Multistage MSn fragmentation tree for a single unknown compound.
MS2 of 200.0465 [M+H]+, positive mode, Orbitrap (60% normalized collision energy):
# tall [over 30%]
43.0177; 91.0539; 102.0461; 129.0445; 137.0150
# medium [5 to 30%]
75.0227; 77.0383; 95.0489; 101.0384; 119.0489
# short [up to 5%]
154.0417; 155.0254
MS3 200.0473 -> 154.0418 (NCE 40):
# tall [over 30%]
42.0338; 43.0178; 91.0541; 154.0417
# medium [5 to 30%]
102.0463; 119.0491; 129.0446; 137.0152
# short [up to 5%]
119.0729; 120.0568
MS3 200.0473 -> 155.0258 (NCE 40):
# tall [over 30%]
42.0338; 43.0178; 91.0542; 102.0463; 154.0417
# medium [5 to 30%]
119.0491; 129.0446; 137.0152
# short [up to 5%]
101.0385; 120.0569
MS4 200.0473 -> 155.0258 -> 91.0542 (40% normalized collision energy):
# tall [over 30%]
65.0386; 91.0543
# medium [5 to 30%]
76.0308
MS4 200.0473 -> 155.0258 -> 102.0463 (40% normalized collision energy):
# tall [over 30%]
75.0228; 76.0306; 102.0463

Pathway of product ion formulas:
C9H11ClNO2+ -(CH2O2)-> C8H9ClN+
C9H11ClNO2+ -(CH3NO)-> C8H8ClO+ -(ClH2O)-> C8H6+
FORMULA	C9H10ClNO2
SMILES	CC(N)(C(=O)O)c1ccccc1Cl
